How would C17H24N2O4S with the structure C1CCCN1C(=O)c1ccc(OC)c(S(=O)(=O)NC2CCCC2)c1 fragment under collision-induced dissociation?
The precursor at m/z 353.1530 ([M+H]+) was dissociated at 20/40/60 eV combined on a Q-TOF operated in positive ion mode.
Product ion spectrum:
over 30%: m/z 146.0972 [C10H12N+] 285.0909 [C12H17N2O4S+] 353.1537 [C17H25N2O4S+]
5 to 30%: m/z 133.0292 [C8H5O2+] 174.0920 [C11H12NO+] 204.1024 [C12H14NO2+] 214.0173 [C8H8NO4S+] 268.0641 [C12H14NO4S+]
